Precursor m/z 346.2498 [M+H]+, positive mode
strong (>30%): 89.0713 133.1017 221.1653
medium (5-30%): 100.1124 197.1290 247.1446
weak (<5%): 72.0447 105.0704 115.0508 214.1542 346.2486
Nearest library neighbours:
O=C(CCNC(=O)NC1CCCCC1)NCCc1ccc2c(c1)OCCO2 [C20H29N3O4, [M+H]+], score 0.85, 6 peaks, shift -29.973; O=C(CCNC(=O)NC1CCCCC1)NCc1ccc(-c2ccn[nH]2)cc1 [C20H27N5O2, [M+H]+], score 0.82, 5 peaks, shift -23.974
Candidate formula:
C20H31N3O2
What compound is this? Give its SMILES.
CCc1ccc(C(C)NC(=O)CCNC(=O)NC2CCCCC2)cc1
State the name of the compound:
3-[(cyclohexylcarbamoyl)amino]-N-[1-(4-ethylphenyl)ethyl]propanamide
Instrument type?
Bruker timsTOF Pro 2
CE:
20 eV
CCS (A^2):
200.8
